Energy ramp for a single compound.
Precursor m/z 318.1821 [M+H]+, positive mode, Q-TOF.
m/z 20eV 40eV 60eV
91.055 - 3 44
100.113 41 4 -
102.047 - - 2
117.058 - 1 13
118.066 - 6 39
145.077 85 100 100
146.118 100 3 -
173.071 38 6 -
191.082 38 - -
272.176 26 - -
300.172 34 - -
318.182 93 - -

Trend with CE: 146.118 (C7H16NO2+) dominant early, 145.077 (C9H9N2+) dominant late.
{"fragments": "300.172 C17H22N3O2+; 272.176 C16H22N3O+; 173.071 C10H9N2O+; 146.118 C7H16NO2+; 145.077 C9H9N2+; 100.113 C6H14N+", "formula": "C17H23N3O3", "smiles": "Cn1nc(CC(=O)N(CC(=O)O)CC(C)(C)C)c2ccccc21", "name": "2-[N-(2,2-dimethylpropyl)-2-(1-methyl-1H-indazol-3-yl)acetamido]acetic acid"}
